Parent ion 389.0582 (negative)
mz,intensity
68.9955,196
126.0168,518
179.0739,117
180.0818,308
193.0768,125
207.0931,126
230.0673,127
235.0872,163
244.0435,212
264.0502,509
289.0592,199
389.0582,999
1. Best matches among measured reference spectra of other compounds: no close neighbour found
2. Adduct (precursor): [M-H]-
3. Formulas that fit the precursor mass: C16H14F4N2O3S (-1.7 ppm), C11H12F2N8O4S (-4.0 ppm), C13H15F5N2O4S (-4.6 ppm), C11H15N6O8P (-8.8 ppm), C17H15N2O7P (+9.7 ppm); 219 CHNOPSFCl formulas within 10 ppm
4. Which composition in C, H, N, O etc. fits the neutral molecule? C16H14F4N2O3S
5. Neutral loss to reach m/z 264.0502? C3H2F3NO
6. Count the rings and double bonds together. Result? 9
7. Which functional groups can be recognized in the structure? amide; aniline nitrogen; sulfonamide; benzene ring; trifluoromethyl; aryl fluoride
8. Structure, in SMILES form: CN(Cc1cccc(NS(=O)(=O)c2ccccc2F)c1)C(=O)C(F)(F)F
9. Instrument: Bruker timsTOF Pro 2
10. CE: 40 eV
11. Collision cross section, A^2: 180.9
